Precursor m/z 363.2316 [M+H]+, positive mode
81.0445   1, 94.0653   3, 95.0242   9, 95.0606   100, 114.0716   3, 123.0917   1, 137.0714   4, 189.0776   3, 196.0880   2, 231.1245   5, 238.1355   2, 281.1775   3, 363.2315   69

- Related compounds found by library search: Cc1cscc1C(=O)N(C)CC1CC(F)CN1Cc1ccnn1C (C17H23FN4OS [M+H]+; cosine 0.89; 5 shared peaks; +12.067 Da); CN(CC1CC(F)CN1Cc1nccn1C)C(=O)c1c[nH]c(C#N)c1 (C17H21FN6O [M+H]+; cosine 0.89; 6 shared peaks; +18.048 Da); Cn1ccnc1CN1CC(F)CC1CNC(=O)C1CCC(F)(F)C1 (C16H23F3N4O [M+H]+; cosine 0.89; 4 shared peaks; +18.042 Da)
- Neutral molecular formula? C18H27FN6O
- Main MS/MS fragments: 231.1245 C12H15N4O+, 95.0606 C5H7N2+, 95.0242 C4H3N2O+
- Putative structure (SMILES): O=C(c1ccnn1C(C)C)N(C)CC1CC(F)CN1Cc1nccn1C
- MS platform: Bruker timsTOF Pro 2
- Which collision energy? 20/40/60 eV combined
- CCS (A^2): 181.3
